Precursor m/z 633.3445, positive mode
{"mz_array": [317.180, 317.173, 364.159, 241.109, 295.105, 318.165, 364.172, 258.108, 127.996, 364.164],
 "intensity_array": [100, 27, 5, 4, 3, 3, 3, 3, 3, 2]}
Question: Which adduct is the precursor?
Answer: [2M+H]+
Question: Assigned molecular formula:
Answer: C17H21FN4O
Question: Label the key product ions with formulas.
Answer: 241.109 C13H13N4O+
Question: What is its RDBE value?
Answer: 9
Question: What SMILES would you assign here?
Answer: Cc1cc(C)n(-c2ccc(C(=O)N3CCNC(C)C3)cc2F)n1
Question: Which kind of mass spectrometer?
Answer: Bruker timsTOF Pro 2
Question: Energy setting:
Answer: 40 eV
